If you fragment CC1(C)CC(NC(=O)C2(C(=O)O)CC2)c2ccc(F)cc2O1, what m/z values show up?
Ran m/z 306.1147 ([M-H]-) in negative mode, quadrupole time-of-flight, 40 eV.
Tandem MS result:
206.063 999
177.073 892
111.026 605
84.046 466
161.041 369
136.021 356
138.036 296
262.126 216
CCS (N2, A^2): 176.7
